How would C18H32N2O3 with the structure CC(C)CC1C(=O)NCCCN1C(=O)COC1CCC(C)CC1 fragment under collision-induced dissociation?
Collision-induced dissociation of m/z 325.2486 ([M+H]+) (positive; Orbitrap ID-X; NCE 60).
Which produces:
| m/z | rel. int. | ion |
|---|---|---|
| 130.0502 | 2 |  |
| 116.0709 | 100 | C5H10NO2+ |
| 97.1014 | 4 | C7H13+ |
| 88.0395 | 32 | C3H6NO2+ |
| 86.0602 | 2 | C4H8NO+ |
| 69.0700 | 4 | C5H9+ |
| 58.0652 | 10 | C3H8N+ |
| 55.0543 | 57 | C4H7+ |
| 44.0496 | 7 | C2H6N+ |
